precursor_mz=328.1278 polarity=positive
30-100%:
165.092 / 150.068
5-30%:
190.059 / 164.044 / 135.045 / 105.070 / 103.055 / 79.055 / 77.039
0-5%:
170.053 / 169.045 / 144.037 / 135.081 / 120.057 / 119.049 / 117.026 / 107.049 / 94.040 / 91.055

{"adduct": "[M+H]+", "formula": "C15H16F3N3O2", "precursor_ion": "C15H17F3N3O2+", "diagnostic_ions": "91.055 = benzyl/tropylium; 77.039 = phenyl", "smiles": "COc1ccc(OC)c(C(C)Nc2nccc(C(F)(F)F)n2)c1", "instrument": "Bruker timsTOF Pro 2", "collision_energy": "stepped 20/40/60 eV", "ccs": "172.5"}
